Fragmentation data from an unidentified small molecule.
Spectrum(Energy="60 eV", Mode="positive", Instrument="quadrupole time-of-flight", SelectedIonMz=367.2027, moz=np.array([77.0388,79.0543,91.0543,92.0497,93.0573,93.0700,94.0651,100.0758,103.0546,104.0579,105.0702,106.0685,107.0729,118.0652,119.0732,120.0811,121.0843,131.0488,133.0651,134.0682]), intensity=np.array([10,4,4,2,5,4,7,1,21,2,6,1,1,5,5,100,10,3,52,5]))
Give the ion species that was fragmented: [M+H]+. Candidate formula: C22H26N2O3. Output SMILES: O=C(Cc1ccc2c(c1)CCO2)Nc1ccc(CCN2CCOCC2)cc1. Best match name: 2-(2,3-dihydro-1-benzofuran-5-yl)-N-{4-[2-(morpholin-4-yl)ethyl]phenyl}acetamide.
